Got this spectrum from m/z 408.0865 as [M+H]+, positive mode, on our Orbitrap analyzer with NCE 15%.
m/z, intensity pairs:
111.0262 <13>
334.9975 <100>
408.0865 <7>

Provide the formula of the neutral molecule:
C18H21N3O2S3
SMILES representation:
CCN(CC)C(=O)CSc1nc2ccsc2c(=O)n1CCc1cccs1
